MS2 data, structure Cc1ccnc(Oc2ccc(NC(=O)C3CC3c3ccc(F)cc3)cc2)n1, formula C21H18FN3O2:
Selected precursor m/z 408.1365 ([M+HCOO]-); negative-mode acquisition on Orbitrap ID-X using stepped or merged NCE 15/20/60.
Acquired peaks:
#1 362.1309[100]
#2 161.0410[13]
#3 135.0617[12]
#4 133.0461[9]
#5 44.9978[31]
